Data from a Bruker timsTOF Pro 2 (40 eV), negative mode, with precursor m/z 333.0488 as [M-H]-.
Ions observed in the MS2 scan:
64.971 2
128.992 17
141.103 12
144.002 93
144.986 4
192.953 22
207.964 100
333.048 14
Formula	C13H16ClFN2O3S
Smiles	CN1CCC(CNS(=O)(=O)c2cc(F)cc(Cl)c2)CC1=O
